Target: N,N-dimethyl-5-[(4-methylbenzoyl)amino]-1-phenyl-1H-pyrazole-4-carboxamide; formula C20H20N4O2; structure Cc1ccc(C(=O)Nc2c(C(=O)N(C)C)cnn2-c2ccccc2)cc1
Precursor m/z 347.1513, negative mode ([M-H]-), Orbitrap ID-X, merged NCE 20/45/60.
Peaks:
(41.998 4)
(65.998 4)
(93.034 25)
(111.056 4)
(136.051 2)
(141.046 3)
(163.062 3)
(184.051 5)
(347.151 100)
